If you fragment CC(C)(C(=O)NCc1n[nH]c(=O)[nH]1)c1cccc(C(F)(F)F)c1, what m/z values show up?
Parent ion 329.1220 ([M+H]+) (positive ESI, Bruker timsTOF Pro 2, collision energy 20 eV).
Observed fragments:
106.065 10
115.062 12
135.057 15
167.069 6
187.074 100
241.109 6
309.117 8
329.122 34
